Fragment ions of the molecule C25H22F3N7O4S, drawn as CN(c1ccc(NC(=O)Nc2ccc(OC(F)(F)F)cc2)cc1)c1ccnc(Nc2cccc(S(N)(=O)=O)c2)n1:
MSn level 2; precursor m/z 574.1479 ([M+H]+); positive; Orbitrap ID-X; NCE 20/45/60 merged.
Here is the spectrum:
574.148	58
397.109	64
371.129	18
316.120	100
290.141	33
183.079	20
172.087	18
170.071	37
